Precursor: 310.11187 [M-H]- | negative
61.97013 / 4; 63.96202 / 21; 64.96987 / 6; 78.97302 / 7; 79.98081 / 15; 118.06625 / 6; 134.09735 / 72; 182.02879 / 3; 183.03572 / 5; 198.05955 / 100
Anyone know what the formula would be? C15H21NO4S. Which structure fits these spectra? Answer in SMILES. C1CC(NS(=O)(=O)c2ccc(C(C)C)cc2)CC1C(=O)O. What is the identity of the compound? rac-(1R,3S)-3-[4-(propan-2-yl)benzenesulfonamido]cyclopentane-1-carboxylic acid. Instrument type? Orbitrap ID-X. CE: NCE 60.
